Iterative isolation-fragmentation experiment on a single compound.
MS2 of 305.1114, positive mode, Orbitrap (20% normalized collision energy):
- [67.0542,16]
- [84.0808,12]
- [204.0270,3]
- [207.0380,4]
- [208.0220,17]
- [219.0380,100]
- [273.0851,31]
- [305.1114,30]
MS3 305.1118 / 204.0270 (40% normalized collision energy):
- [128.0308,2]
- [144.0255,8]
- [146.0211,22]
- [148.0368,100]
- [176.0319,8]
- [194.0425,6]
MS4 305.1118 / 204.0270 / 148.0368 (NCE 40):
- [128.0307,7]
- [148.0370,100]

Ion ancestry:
C13H16F3N2O3+, minus C5H11NO gives C8H5F3NO2+, minus C2O2 gives C6H5F3N+
adduct: [M+H]+
formula: C13H15F3N2O3
smiles: COC1CCN(C(=O)c2cc(C(F)(F)F)c[nH]c2=O)CC1
